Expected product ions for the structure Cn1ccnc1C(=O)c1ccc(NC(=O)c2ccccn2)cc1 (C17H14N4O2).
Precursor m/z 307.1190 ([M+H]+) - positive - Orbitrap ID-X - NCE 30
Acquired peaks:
**+++ (>30%)** 181.0760 [C12H9N2+]	127.0500	225.0659 [C13H9N2O2+]	307.1190 [C17H15N4O2+]
**++ (5-30%)** 124.0391	96.0442	289.1086 [C17H13N4O+]	109.0395 [C5H5N2O+]	121.0282
**+ (<5%)** 83.0602 [C4H7N2+]	120.0443 [C7H6NO+]
